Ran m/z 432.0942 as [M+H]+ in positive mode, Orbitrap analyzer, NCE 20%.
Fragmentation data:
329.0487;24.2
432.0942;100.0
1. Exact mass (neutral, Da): 431.0871
2. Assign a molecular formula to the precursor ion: C21H20ClFN3O2S+
3. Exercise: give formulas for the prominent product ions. 329.0487 C17H11ClFN2O2+
4. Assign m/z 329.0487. C17H11ClFN2O2+
5. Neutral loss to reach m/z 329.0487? C4H9NS
6. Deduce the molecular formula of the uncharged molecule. C21H19ClFN3O2S
7. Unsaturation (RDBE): 13
8. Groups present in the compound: amide; methoxy; aniline nitrogen; thioether; benzene ring; pyridine; aryl fluoride
9. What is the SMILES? COc1ccc(Nc2c(C(=O)N3CCSCC3)cnc3ccc(F)cc23)cc1Cl
